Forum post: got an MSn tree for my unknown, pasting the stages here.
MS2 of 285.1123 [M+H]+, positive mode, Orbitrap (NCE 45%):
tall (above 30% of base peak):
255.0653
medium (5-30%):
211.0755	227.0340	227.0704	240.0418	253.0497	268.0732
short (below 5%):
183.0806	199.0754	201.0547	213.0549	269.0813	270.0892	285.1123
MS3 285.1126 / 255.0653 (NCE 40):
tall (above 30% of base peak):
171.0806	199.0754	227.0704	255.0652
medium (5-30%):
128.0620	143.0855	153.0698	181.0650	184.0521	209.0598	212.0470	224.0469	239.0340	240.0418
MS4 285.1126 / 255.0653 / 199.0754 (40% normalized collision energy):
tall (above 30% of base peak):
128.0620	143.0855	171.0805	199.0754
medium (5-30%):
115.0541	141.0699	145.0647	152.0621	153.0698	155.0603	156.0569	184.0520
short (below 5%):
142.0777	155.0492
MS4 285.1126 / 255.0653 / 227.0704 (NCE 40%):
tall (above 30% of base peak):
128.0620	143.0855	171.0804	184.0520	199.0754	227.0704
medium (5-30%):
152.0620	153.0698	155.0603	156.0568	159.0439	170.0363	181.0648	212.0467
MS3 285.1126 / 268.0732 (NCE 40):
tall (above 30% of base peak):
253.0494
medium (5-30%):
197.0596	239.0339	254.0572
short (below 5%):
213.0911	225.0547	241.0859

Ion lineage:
C17H17O4+, minus C2H6 gives C15H11O4+, minus C2O2 gives C13H11O2+
C17H17O4+, minus C2H6 gives C15H11O4+, minus CO gives C14H11O3+
C17H17O4+, minus CH5 gives C16H12O4+
Identify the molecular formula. C17H16O4. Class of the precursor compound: Furanocoumarins. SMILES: C=CC(C)(C)c1c2occc2c(OC)c2ccc(=O)oc12. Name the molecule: Furopinnarin. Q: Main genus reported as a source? Ruta.
